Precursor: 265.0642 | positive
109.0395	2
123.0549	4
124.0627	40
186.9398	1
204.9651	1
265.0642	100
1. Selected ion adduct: [M+H]+
2. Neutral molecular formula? C12H12N2O3S
3. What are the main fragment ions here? 124.0627 C6H8N2O+, 123.0549 C6H7N2O+
4. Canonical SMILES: COc1ccc(NS(=O)(=O)c2ccccc2)cn1
5. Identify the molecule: N-(6-methoxy-3-pyridinyl)benzenesulfonamide
6. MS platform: Orbitrap ID-X
7. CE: 20% (normalized)
